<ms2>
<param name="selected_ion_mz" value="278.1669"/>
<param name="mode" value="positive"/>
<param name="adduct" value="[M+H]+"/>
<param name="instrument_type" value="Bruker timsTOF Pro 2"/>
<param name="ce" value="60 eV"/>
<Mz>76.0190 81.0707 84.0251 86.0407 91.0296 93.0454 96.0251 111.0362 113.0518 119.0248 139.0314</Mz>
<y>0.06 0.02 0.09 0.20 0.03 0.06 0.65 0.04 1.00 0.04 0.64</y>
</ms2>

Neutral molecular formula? C15H20FN3O
Detected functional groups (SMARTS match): urea; pyridine; aryl fluoride
Give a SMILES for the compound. C1C(NC(=O)Nc2cncc(F)c2)CCCC1C1CC1
